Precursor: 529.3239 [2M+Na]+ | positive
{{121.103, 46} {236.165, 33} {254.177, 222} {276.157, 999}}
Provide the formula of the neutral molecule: C14H23NO3
rdbe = 4
Enter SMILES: O=C(NCC1CC2CCCCC2O1)C1CCCO1
Instrument: Bruker timsTOF Pro 2
CE: 40 eV
CCS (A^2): 229.5
